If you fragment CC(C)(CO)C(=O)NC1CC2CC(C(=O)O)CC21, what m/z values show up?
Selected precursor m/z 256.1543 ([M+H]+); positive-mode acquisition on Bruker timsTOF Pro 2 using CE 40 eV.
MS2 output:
93.070 100 = C7H9+, 91.054 64 = C7H7+, 77.039 60 = C6H5+, 73.065 12 = C4H9O+, 67.054 5 = C5H7+, 110.097 4 = C7H12N+, 121.065 3 = C8H9O+, 95.087 3 = C7H11+, 100.076 3 = C5H10NO+, 111.081 3 = C7H11O+, 79.055 2 = C6H7+
